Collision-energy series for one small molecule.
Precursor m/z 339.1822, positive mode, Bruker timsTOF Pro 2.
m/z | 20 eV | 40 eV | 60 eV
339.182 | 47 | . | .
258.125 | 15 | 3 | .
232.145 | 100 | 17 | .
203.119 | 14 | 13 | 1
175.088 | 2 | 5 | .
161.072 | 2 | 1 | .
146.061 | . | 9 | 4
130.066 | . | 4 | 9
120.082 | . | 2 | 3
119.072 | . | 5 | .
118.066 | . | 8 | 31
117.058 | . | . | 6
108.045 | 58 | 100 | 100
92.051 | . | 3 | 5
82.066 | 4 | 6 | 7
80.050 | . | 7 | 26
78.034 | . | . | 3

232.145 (C13H18N3O+) is most intense at low collision energy but is overtaken by 108.045 (C6H6NO+) at high collision energy.
{"adduct": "[M+H]+", "fragments": "258.125 C14H16N3O2+; 232.145 C13H18N3O+; 203.119 C12H15N2O+; 118.066 C8H8N+; 108.045 C6H6NO+; 80.050 C5H6N+", "formula": "C19H22N4O2", "smiles": "Cc1cc[nH]c1C(=O)NCC1CC(=O)N(C2CC2)C1c1cccnc1"}
